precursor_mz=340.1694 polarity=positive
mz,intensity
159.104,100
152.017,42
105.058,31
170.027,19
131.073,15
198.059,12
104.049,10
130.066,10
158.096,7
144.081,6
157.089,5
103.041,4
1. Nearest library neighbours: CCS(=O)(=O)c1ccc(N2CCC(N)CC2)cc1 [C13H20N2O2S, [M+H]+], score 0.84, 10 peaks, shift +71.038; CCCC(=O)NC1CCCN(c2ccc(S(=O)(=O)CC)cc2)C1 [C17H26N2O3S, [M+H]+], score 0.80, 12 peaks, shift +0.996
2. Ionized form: [M+H]+
3. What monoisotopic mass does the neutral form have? 339.1617
4. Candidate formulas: C16H25N3O3S (+1.4 ppm), C13H23F2N3O5 (+4.6 ppm), C12H25N3O8 (-6.0 ppm), C16H28ClF2NS (+6.5 ppm); 41 CHNOPSFCl formulas within 10 ppm
5. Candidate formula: C16H25N3O3S
6. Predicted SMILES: CCNC(=O)NC1CCN(c2ccc(S(=O)(=O)CC)cc2)CC1
7. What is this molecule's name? 1-{1-[4-(ethanesulfonyl)phenyl]piperidin-4-yl}-3-ethylurea
8. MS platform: Bruker timsTOF Pro 2
9. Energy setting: 60 eV
10. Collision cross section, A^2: 188.1
